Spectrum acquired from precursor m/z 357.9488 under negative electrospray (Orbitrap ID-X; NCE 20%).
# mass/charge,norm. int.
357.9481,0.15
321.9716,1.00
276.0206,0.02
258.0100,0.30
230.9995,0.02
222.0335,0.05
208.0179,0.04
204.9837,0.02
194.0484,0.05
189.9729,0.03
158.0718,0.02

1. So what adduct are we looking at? [M-H]-
2. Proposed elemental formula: C9H11Cl2N3O4S2
3. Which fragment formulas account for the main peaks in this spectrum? 321.9716 C9H9ClN3O4S2-; 258.0100 C9H9ClN3O2S-; 222.0335 C9H8N3O2S-; 208.0179 C8H6N3O2S-
4. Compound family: Thiadiazines / Benzothiadiazines
5. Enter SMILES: CN1C(CCl)Nc2cc(Cl)c(S(N)(=O)=O)cc2S1(=O)=O
6. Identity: methyclothiazide
